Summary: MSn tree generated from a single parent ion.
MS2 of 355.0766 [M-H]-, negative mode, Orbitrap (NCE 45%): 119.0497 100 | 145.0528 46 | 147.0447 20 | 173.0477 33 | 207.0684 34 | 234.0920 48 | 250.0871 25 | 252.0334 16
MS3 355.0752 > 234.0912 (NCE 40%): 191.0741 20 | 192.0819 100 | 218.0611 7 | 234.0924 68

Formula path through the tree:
C18H15N2O4S- -(C2H3NO3S)-> C16H12NO-
Question: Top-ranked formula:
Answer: C18H16N2O4S
Question: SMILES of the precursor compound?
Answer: CC(=O)NS(=O)(=O)c1ccc(-c2c(-c3ccccc3)noc2C)cc1
